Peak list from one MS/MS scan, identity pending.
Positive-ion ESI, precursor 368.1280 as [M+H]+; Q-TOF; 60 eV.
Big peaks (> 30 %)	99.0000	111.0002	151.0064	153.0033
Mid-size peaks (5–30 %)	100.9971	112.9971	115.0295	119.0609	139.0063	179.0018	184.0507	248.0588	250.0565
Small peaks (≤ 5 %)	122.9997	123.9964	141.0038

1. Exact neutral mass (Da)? 367.1200
2. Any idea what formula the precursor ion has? C19H19ClN5O+
3. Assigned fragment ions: 248.0588 C12H11ClN3O+, 184.0507 C10H6N3O+, 119.0609 C7H7N2+, 115.0295 C7H3N2+, 111.0002 C6H4Cl+
4. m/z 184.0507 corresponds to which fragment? C10H6N3O+
5. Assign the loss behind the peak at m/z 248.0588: C7H8N2
6. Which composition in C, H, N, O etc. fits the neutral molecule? C19H18ClN5O
7. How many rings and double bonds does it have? 13
8. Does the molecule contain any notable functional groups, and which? amide, benzene ring, pyridine, aryl chloride
9. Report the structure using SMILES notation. CCCc1nc(C(=O)N2CCc3cnccc32)nn1-c1ccccc1Cl
